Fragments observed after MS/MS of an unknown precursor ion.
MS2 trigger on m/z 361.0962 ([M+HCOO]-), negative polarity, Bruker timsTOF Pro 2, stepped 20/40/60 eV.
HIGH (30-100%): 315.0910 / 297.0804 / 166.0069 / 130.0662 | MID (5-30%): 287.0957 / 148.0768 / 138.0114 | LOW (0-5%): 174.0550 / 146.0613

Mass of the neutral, [M+HCOO]- basis: 361.0962 - 44.9982 = 316.0980 Da
Formula: C17H17ClN2O2, +0.4 ppm, RDBE 10 (one of 59 candidates at 10 ppm).
Breaking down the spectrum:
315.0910 C17H16ClN2O2-, loss of formic acid from the adduct (CH2O2)
297.0804 C17H14ClN2O-, loss of CH4O3
287.0957 C16H16ClN2O-, loss of C2H2O3
166.0069 C8H5ClNO-, loss of C10H13NO3
148.0768 C9H10NO-, loss of C9H8ClNO3
138.0114 C7H5ClN-, loss of C11H13NO4
130.0662 C9H8N-, loss of C9H10ClNO4
Fragment-to-structure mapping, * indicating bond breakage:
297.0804 *C1Cc2ccccc2C1NC(=O)NCc1cccc(Cl)c1
287.0957 *Cc1ccccc1C(*)NC(=O)NCc1cccc(Cl)c1
166.0069 *C(=O)NCc1cccc(Cl)c1
148.0768 *NC1c2ccccc2CC1O
Our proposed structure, c1cc(Cl)cc(CNC(=O)NC2c3ccccc3CC2O)c1, matches the formula C17H17ClN2O2.
